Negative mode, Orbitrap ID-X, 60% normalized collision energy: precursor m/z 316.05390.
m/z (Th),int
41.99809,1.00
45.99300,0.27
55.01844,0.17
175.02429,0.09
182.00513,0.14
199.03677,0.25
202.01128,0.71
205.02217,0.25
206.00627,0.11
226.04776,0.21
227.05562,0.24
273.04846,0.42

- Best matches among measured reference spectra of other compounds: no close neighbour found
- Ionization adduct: [M-H]-
- Formula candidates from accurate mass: C16H13FNO3P (-1.7 ppm), C12H10F3N3O4 (-3.7 ppm), C10H9F6N3O2 (+4.0 ppm), C11H18Cl2FNO4 (+4.7 ppm); 35 CHNOPSFCl formulas within 5 ppm
- Give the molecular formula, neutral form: C12H10F3N3O4
- List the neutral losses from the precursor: CHNO (isocyanic acid) to 273.04846
- Which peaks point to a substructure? 41.99809 = cyanate
- What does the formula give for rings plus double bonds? 8
- Suggested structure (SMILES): CC1(C)NC(=O)N(c2ccc([N+](=O)[O-])c(C(F)(F)F)c2)C1=O
- What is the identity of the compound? nilutamide
